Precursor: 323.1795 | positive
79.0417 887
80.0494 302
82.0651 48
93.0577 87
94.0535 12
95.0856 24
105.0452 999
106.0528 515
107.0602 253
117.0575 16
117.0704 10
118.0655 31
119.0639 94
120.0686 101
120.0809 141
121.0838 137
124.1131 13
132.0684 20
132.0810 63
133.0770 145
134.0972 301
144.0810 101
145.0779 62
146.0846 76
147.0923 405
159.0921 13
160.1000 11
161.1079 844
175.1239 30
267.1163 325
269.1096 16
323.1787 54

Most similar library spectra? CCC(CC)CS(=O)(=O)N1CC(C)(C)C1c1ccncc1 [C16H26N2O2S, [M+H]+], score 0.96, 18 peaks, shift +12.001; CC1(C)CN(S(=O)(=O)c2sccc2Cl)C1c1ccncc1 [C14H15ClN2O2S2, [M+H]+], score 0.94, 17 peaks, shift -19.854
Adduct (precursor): [M+H]+
Formula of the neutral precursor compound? C17H26N2O2S
Which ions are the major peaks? 161.1079 C10H13N2+, 105.0452 C6H5N2+, 79.0417 C5H5N+
Substructures: sulfonamide; pyridine
Report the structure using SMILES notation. CC1(C)CN(S(=O)(=O)CCC2CCCC2)C1c1ccncc1
Instrument: Bruker timsTOF Pro 2
Which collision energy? 40 eV
Collision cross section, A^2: 187.1
